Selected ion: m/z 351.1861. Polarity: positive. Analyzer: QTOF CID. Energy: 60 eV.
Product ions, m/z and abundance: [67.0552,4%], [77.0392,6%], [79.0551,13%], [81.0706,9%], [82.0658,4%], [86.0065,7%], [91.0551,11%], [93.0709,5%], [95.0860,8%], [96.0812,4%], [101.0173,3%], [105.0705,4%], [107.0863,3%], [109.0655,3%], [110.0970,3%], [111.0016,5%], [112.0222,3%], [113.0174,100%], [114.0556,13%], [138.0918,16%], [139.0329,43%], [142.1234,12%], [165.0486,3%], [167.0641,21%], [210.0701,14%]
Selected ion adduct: [M+H]+. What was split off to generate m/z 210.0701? C8H15NO. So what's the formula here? C17H26N4O2S. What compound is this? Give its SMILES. O=C(NC1CCN(c2nccs2)CC1)N1CCC2(CCCOC2)C1.
